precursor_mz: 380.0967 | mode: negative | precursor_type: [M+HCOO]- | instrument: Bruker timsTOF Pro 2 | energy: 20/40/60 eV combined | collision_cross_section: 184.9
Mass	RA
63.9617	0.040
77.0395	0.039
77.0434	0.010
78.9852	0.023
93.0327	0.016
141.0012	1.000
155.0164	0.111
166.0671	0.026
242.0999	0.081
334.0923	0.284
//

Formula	C17H18FNO3S
Fragments	334.0923 C17H17FNO3S-; 155.0164 C7H7O2S-; 141.0012 C6H5O2S-; 77.0395 C6H5-; 63.9617 O2S-
Groups	amide, sulfone, benzene ring, aryl fluoride
Smiles	O=C(CCc1cccc(F)c1)NCCS(=O)(=O)c1ccccc1
